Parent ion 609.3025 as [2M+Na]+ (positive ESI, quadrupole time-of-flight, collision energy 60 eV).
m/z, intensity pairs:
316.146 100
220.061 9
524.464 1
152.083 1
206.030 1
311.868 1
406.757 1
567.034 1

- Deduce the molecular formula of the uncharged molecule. C15H23N3OS
- Structure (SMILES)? C(=C)CN(CC=C)C(=O)NCc1csc(C(C)(C)C)n1
